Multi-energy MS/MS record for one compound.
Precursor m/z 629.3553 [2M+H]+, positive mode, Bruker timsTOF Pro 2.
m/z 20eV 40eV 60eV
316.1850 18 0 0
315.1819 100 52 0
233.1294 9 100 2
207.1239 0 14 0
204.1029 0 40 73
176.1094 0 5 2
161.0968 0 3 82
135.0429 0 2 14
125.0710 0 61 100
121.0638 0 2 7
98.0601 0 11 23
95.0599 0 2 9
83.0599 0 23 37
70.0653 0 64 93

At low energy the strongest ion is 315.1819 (C17H23N4O2+), but at high energy 125.0710 (C6H9N2O+) outgrows it.
FORMULA: C17H22N4O2
SMILES: c1[nH]nc(C)c1CNC(=O)N1CCCC1c1ccc(OC)cc1
